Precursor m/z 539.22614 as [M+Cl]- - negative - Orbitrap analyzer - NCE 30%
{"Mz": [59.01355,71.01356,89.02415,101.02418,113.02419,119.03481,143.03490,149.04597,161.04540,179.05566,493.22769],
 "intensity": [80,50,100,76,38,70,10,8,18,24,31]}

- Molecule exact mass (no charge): 504.2571
- Deduce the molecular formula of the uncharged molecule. C24H40O11
- Ion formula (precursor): C24H40ClO11-
- Which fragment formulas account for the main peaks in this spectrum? 101.02418 C4H5O3-, 89.02415 C3H5O3-, 59.01355 C2H3O2-
- How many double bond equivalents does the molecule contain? 5
- To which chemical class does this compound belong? Fatty Acyls / Fatty acyl glycosides
- SMILES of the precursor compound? CC1=CC(=O)CC(C)(C)C1CCC(C)OC1OC(COC2OCC(O)C(O)C2O)C(O)C(O)C1O
- Name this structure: 2-Cyclohexen-1-one, 3,5,5-trimethyl-4-(3-((6-O-beta-D-xylopyranosyl-beta-D-glucopyranosyl)oxy)butyl)-
- Most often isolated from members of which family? Celastraceae
